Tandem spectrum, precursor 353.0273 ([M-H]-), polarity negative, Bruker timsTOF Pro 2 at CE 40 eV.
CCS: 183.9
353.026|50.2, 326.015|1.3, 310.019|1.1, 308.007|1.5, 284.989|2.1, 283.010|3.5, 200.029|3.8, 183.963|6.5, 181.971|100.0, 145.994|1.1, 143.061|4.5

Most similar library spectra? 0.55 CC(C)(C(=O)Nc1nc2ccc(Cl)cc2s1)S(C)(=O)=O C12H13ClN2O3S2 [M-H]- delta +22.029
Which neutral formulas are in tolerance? C17H11ClN4OS (+1.0 ppm), C16H9F3O6 (-1.5 ppm), C9H9F3N6O4S (-3.5 ppm), C10H16ClN4O4PS (+7.7 ppm); 158 CHNOPSFCl formulas within 10 ppm
Which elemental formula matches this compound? C17H11ClN4OS
Assign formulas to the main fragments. 181.971 C7H3ClN2S-; 143.061 C9H7N2-
What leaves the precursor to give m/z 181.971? C10H7N2O
Propose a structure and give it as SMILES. O=C(Nc1nc2ccc(Cl)cc2s1)c1cccc(-n2cccn2)c1
